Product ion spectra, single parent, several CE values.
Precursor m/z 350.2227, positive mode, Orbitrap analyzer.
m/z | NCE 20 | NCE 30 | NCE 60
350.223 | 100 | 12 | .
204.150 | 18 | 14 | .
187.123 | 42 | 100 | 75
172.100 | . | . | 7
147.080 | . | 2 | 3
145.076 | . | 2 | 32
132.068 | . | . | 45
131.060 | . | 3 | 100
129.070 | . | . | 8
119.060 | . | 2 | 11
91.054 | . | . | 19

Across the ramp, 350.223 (C22H28N3O+) is the base peak at the low end and 131.060 (C8H7N2+) at the high end.
{"adduct": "[M+H]+", "fragments": "204.150 C12H18N3+; 187.123 C12H15N2+; 145.076 C9H9N2+; 132.068 C8H8N2+; 131.060 C8H7N2+; 119.060 C7H7N2+; 91.054 C7H7+", "formula": "C22H27N3O", "smiles": "CC(C)CC(NC(=O)CCCc1ccccc1)c1nc2ccccc2[nH]1"}
